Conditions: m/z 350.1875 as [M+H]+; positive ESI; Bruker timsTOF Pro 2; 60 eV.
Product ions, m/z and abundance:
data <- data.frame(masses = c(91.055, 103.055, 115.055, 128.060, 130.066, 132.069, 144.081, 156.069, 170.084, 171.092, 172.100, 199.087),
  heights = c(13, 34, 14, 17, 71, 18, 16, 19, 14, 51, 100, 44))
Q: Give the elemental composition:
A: C21H23N3O2
Q: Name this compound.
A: 3,5-dimethyl-1-{4-[2-(5-methylfuran-2-yl)pyrrolidine-1-carbonyl]phenyl}-1H-pyrazole
Q: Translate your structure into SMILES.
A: Cc1cc(C)n(-c2ccc(C(=O)N3CCCC3c3ccc(C)o3)cc2)n1
